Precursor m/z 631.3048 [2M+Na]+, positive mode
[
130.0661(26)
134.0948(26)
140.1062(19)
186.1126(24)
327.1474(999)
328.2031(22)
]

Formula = C20H20N2O
Precursor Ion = C40H40N4NaO2+
Fragments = 327.1474 C20H20N2NaO+
Rdbe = 12
Smiles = O=C(CCc1c[nH]c2ccccc12)NC1CC1c1ccccc1
Name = 3-(1H-indol-3-yl)-N-(2-phenylcyclopropyl)propanamide
Instrument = Bruker timsTOF Pro 2
Collision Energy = 20/40/60 eV combined
Ccs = 246.3
